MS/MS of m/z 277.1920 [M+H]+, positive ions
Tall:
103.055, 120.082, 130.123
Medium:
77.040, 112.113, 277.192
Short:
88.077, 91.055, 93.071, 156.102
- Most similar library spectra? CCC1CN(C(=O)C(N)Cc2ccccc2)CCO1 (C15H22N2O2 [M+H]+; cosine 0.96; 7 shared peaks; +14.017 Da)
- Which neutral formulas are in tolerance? C14H29O3P (-2.6 ppm), C15H29ClO2 (-3.2 ppm), C16H24N2O2 (+3.4 ppm), C11H25ClN6 (+6.5 ppm), C13H28N2O2S (-8.8 ppm); 9 CHNOPSFCl formulas within 10 ppm
- what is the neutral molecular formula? C16H24N2O2
- Elemental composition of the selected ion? C16H25N2O2+
- Peak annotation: 130.123 C7H16NO+, 120.082 C8H10N+, 112.113 C7H14N+, 103.055 C8H7+, 93.071 C7H9+, 91.055 C7H7+, 77.040 C6H5+
- Predicted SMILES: CCC1CN(C(=O)C(N)Cc2ccccc2)CC(C)O1
- Instrument: Bruker timsTOF Pro 2
- CE: 20/40/60 eV combined
- Collision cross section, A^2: 171.1
